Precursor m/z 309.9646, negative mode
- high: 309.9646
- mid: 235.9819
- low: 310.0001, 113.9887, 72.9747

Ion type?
[M-H]-
Molecular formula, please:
C11H10BrN3OS
In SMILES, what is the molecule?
C1SC(NN=C(C)c2ccc(Br)cc2)=NC1=O
Instrument:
Orbitrap ID-X
Which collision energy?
NCE 20
